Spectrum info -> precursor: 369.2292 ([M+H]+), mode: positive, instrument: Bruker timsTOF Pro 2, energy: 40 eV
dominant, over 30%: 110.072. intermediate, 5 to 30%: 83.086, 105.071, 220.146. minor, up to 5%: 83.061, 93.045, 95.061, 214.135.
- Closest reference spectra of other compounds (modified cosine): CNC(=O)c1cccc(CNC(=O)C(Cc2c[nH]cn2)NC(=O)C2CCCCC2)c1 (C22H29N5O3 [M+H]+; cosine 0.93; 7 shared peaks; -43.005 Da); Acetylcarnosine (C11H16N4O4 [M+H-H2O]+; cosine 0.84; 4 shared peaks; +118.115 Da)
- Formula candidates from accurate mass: C21H28N4O2 (+1.9 ppm), C11H29FN10OS (-3.1 ppm), C16H29ClN8 (+4.2 ppm), C15H30F2N4O4 (-4.3 ppm), C15H33ClN4O4 (+7.8 ppm); 41 CHNOPSFCl formulas within 10 ppm
- Composition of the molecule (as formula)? C21H28N4O2
- What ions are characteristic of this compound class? 110.072 = histidine immonium
- Structure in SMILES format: Cc1ccc(CNC(=O)C(Cc2c[nH]cn2)NC(=O)C2CCCCC2)cc1
- So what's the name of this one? 2-(cyclohexylformamido)-3-(1H-imidazol-4-yl)-N-[(4-methylphenyl)methyl]propanamide
